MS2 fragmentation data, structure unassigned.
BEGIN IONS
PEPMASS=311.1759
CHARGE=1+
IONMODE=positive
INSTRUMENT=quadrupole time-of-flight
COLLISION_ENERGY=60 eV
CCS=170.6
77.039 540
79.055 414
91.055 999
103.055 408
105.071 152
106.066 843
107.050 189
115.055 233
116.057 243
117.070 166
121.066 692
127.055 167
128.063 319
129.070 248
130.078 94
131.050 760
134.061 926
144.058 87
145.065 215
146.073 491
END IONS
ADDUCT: [M+H]+
FORMULA: C19H22N2O2
GROUPS: amide; methoxy; tertiary amine; benzene ring; pyrrolidine
SMILES: COc1ccccc1C1CCCN1Cc1cccc(C(N)=O)c1
